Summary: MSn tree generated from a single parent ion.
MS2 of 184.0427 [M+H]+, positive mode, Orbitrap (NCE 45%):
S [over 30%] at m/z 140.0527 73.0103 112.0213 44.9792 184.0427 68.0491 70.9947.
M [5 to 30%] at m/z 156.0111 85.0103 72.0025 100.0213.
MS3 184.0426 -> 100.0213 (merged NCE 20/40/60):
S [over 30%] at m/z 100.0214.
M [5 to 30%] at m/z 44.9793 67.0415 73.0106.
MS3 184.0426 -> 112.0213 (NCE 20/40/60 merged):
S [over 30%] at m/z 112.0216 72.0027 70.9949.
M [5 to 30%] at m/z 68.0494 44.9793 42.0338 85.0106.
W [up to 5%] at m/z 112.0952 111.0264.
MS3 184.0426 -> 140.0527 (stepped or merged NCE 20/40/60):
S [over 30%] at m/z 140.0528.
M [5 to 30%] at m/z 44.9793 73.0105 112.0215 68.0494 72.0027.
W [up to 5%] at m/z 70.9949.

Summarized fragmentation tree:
C8H10NO2S+ -(C4H4O2)-> C4H6NS+
C8H10NO2S+ -(C3H4O2)-> C5H6NS+
C8H10NO2S+ -(CO2)-> C7H10NS+
1. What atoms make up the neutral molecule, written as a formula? C8H9NO2S
2. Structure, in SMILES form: Cc1nc(C2CC2)sc1C(=O)O
